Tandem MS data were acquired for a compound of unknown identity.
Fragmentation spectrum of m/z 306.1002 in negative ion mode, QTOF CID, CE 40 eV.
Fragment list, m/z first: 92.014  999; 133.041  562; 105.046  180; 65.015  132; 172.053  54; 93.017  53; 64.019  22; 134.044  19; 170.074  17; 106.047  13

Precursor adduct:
[M-H]-
Molecular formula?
C16H13N5O2
Output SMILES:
Cn1cnc2ccc(NC(=O)c3cc(-c4ccco4)[nH]n3)cc21
